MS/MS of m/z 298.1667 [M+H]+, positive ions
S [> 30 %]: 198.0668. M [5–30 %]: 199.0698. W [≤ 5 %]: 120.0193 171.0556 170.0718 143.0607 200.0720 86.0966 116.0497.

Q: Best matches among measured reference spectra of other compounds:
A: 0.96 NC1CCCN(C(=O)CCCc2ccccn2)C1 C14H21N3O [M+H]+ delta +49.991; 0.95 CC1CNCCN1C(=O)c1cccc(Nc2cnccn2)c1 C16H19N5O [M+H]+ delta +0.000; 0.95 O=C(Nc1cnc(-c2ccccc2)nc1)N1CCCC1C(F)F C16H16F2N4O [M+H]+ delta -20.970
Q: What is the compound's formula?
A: C16H19N5O
Q: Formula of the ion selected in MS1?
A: C16H20N5O+
Q: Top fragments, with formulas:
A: 198.0668 C11H8N3O+
Q: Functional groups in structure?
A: tertiary amine, urea, benzene ring, pyrimidine
Q: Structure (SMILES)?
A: CN(C)C1CN(C(=O)Nc2cnc(-c3ccccc3)nc2)C1
Q: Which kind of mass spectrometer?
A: Bruker timsTOF Pro 2
Q: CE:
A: 40 eV
Q: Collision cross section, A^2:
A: 178.4
